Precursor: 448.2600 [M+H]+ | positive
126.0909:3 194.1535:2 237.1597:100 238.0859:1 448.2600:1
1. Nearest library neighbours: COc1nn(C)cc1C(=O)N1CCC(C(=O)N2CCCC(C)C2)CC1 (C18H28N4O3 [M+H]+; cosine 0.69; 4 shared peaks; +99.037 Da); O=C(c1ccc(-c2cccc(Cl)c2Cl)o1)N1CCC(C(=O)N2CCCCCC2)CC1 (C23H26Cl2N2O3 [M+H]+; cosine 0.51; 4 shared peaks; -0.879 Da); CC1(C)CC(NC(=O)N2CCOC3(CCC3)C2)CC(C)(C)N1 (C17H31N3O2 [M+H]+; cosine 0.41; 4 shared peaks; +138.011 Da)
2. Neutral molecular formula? C27H33N3O3
3. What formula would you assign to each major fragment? 237.1597 C13H21N2O2+
4. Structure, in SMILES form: CC1CCN(C(=O)C2CCN(C(=O)Nc3cccc(-c4ccc5c(c4)CCO5)c3)CC2)CC1
5. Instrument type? Orbitrap ID-X
6. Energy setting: 20% (normalized)
